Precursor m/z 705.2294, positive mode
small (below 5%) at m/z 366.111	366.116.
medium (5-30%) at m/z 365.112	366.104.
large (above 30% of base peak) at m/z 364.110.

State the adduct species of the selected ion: [2M+Na]+
Suggest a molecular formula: C18H19N3O2S
MS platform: Bruker timsTOF Pro 2
CE: 20 eV
CCS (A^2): 275.7
